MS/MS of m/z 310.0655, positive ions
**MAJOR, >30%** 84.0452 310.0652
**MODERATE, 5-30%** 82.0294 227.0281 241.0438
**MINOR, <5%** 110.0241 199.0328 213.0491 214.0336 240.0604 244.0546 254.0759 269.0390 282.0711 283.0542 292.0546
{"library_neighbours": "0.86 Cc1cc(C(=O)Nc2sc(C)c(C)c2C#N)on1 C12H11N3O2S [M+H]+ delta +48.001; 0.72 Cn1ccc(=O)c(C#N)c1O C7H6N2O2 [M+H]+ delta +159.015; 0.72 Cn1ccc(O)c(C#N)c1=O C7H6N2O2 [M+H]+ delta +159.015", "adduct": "[M+H]+", "candidate_formulas": "C10H17Cl2N5S (+0.2 ppm), C21H8FNO (-2.5 ppm), C15H16ClNO2S (-2.6 ppm), C16H11N3O2S (+3.3 ppm), C8H10ClF2N7O2 (+9.6 ppm); 66 CHNOPSFCl formulas within 10 ppm", "formula": "C16H11N3O2S", "fragments": "241.0438 C13H9N2OS+; 84.0452 C4H6NO+; 82.0294 C4H4NO+", "smiles": "Cc1cc(C(=O)Nc2sc(-c3ccccc3)cc2C#N)on1", "instrument": "Bruker timsTOF Pro 2", "collision_energy": "20 eV", "ccs": "173.4"}
